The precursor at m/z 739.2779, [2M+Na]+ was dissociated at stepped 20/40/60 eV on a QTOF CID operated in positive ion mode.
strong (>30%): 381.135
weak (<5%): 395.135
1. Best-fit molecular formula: C18H19FN4O3
2. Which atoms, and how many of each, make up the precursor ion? C36H38F2N8NaO6+
